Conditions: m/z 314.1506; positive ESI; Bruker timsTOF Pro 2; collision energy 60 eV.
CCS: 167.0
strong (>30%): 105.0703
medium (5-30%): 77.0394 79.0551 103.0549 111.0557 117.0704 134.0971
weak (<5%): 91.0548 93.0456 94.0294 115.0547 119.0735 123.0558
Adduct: [M+H]+
Formula: C17H19N3O3
Name: N-(3-hydroxypyridin-2-yl)-2-[N-(2-phenylethyl)acetamido]acetamide
Smiles: CC(=O)N(CCc1ccccc1)CC(=O)Nc1ncccc1O
